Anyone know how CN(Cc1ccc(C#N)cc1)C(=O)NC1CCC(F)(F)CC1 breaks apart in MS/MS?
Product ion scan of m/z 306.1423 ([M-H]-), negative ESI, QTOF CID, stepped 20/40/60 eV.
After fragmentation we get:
Intense (>30%): 102.035 [C7H4N-], 286.136 [C16H17FN3O-], 306.143 [C16H18F2N3O-]. Moderate (5-30%): 140.051 [C7H7FNO-], 145.077 [C9H9N2-]. Faint (<5%): 130.053 [C8H6N2-].
